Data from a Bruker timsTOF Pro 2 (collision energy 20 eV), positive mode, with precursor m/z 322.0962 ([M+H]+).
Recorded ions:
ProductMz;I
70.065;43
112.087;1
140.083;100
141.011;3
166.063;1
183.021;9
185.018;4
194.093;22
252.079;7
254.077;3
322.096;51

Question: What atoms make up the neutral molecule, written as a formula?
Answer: C15H16ClN3O3
Question: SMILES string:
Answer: O=C(CCOc1ccc(Cl)cc1)N1CCCC1c1ncon1
